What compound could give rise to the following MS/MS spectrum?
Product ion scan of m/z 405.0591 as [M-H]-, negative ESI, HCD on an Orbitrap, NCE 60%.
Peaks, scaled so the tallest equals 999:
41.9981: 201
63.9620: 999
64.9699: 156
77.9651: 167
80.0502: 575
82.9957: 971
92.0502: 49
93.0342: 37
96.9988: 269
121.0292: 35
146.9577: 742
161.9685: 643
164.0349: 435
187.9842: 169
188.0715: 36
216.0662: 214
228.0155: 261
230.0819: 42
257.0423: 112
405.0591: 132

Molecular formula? C18H18N2O5S2
Give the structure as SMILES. O=C(c1ccc2c(c1)OCO2)N1CC2CC1CC2NS(=O)(=O)c1cccs1
